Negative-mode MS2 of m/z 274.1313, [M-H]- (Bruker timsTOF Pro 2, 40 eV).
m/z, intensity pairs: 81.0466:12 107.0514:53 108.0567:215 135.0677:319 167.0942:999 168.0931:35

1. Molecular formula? C13H17N5O2
2. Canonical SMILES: COC1CN(C(=O)c2cc[nH]c2C)CC1c1c[nH]nn1
3. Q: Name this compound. 4-[(3S,4S)-4-methoxy-1-(2-methyl-1H-pyrrole-3-carbonyl)pyrrolidin-3-yl]-1H-1,2,3-triazole
